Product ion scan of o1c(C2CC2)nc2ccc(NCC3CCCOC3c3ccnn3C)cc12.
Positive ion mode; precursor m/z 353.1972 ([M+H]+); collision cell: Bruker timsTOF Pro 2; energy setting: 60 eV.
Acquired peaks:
(83.0610, 8)
(92.0502, 43)
(93.0342, 9)
(94.0657, 6)
(95.0609, 20)
(118.0651, 6)
(120.0450, 27)
(121.0769, 11)
(122.0842, 9)
(130.0656, 14)
(131.0665, 9)
(133.0525, 12)
(145.0762, 9)
(158.0600, 10)
(159.0642, 51)
(160.0730, 17)
(167.1182, 14)
(173.0715, 8)
(174.0790, 25)
(187.0872, 100)
